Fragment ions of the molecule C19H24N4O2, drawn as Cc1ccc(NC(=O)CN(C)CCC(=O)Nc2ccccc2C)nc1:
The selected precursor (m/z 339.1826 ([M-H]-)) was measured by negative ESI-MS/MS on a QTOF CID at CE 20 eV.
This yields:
[98.0620]=6.4 <C5H8NO->;
[107.0613]=3.0 <C6H7N2->;
[160.0764]=8.7 <C10H10NO->;
[178.0985]=100.0 <C9H12N3O->;
[231.1146]=2.5 <C13H15N2O2->
Collision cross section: 184.7
